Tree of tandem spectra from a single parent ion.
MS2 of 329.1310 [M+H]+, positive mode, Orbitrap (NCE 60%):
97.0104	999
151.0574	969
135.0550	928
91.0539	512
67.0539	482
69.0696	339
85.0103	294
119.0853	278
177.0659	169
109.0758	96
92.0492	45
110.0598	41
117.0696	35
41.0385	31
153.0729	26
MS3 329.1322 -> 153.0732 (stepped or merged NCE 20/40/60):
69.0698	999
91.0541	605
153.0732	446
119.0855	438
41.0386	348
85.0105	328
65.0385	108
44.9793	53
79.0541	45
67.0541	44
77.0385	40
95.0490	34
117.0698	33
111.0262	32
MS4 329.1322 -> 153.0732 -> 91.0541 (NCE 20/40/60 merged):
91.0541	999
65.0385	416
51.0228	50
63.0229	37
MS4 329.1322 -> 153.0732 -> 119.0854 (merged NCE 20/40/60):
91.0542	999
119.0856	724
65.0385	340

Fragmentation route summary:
C18H21N2O2S+ -(C9H8N2O2)-> C9H13S+ -(H2S)-> C9H11+
- MolecularFormula: C18H20N2O2S
- Give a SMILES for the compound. CC(=O)Nc1cccc(NC(=O)C2(c3cccs3)CCCC2)c1
